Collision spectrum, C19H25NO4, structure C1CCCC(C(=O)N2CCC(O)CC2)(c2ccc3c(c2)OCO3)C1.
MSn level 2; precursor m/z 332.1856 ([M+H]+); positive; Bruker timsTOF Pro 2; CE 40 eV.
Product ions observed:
# strong [>30%]
135.045 [C8H7O2+]
# medium [5-30%]
81.070 [C6H9+], 173.097 [C12H13O+], 203.107 [C13H15O2+]
# weak [<5%]
84.081 [C5H10N+], 109.065 [C7H9O+], 131.050 [C9H7O+], 145.065 [C10H9O+]
